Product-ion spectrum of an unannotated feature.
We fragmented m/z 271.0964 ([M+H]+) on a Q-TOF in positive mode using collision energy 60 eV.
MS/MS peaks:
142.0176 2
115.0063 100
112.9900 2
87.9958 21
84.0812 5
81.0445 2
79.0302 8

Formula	C11H15ClN4O2
Smiles	c1c(Cl)cnn1CC(=O)N1CCCNC(=O)C1C
Name	(3S)-4-[2-(4-chloro-1H-pyrazol-1-yl)acetyl]-3-methyl-1,4-diazepan-2-one
